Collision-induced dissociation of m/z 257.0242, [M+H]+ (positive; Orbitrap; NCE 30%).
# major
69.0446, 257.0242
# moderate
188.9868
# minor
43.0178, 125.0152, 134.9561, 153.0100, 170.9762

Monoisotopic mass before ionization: 256.0170
Formula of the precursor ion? C11H11Cl2N2O+
Which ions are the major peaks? 188.9868 C8H7Cl2O+; 153.0100 C8H6ClO+; 125.0152 C7H6Cl+; 69.0446 C3H5N2+
How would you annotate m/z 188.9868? C8H7Cl2O+
What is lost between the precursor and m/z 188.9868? C3H4N2
Is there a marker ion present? 125.0152 = chlorobenzyl
Predicted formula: C11H10Cl2N2O
Degree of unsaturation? 7
Functional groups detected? alcohol, benzene ring, imidazole, aryl chloride
Write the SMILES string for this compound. OC(Cn1ccnc1)c1ccc(Cl)cc1Cl
